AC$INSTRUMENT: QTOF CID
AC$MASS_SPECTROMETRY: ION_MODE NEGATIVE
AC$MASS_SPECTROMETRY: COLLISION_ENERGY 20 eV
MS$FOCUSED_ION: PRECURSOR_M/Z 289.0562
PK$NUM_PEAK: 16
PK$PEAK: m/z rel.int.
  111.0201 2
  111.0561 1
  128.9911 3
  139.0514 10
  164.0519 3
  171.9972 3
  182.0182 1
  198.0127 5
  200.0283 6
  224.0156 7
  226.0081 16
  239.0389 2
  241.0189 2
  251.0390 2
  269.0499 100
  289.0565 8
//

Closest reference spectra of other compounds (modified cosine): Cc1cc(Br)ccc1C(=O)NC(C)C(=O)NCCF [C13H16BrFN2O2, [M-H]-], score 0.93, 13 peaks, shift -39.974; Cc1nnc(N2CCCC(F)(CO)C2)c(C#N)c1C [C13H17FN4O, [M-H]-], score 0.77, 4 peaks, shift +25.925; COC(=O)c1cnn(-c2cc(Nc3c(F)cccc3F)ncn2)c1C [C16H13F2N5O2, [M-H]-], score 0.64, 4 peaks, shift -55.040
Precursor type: [M-H]-
What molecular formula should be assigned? C12H13ClF2N2O2
Proposed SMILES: CC(NC(=O)c1ccc(F)c(Cl)c1)C(=O)NCCF
Identified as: 2-[(3-chloro-4-fluorophenyl)formamido]-N-(2-fluoroethyl)propanamide
